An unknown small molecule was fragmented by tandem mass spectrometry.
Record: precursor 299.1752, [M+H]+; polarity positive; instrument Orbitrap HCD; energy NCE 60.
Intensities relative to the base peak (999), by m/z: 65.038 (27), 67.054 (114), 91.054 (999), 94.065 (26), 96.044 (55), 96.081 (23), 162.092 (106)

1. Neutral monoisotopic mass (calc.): 298.1681
2. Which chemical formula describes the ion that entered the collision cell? C18H23N2O2+
3. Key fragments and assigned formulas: 162.092 C10H12NO+, 96.044 C5H6NO+, 91.054 C7H7+, 67.054 C5H7+
4. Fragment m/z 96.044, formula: C5H6NO+
5. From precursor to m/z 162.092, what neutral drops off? C8H11NO
6. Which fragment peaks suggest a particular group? 91.054 = benzyl/tropylium
7. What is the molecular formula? C18H22N2O2
8. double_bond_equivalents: 9
9. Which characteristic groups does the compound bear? alcohol, tertiary amine, benzene ring, pyridine, piperidine
10. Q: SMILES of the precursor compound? O=c1ccccn1CC1(O)CCN(Cc2ccccc2)CC1
